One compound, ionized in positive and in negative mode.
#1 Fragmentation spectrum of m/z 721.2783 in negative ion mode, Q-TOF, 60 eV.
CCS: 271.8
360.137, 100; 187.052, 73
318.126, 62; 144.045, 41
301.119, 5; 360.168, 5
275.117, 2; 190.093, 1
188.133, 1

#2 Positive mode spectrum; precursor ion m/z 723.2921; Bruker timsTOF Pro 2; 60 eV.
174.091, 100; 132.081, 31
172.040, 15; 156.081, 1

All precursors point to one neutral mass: 361.1428 from 721.2783 as [2M-H]-; 361.1424 from 723.2921 as [2M+H]+.
1. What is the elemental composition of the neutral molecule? C21H19N3O3
2. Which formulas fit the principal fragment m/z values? from the [2M-H]- precursor, 360.137 C21H18N3O3-; 318.126 C19H16N3O2-; 187.052 C10H7N2O2-; 144.045 C9H6NO-
3. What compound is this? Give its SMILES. N1(C(C)=O)CCC(NC(=O)c2c[nH]c(=O)c3ccccc23)c2ccccc21
4. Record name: N-(1-acetyl-1,2,3,4-tetrahydroquinolin-4-yl)-1-oxo-1,2-dihydroisoquinoline-4-carboxamide
